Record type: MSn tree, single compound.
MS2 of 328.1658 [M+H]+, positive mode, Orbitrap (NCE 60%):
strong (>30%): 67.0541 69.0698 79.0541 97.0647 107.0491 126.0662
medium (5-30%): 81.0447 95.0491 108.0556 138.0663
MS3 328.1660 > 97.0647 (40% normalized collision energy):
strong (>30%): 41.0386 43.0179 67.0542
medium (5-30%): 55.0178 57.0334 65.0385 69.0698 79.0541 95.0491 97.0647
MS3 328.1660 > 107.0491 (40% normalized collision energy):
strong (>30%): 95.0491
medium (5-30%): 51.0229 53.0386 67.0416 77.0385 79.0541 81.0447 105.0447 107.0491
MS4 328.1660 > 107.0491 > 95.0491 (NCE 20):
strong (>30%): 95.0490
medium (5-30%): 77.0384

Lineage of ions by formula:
C18H22N3O3+ -(C12H13N3O2)-> C6H9O+
C18H22N3O3+ -(C11H15N3O2)-> C7H7O+ -(C)-> C6H7O+
{"formula": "C18H21N3O3", "smiles": "OCc1ccnc(N2Cc3ccccc3OC3(CCOCC3)C2)n1"}
